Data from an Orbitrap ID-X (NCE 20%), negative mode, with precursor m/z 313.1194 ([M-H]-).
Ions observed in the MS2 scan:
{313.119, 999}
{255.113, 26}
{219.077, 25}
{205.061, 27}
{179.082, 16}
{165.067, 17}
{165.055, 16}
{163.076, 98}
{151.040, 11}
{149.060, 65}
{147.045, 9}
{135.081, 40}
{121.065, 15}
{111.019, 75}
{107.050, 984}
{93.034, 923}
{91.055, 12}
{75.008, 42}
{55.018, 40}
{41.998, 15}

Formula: C17H18N2O4
Smiles: Cc1ccc(OCC(=O)NNC(=O)COc2ccccc2)cc1
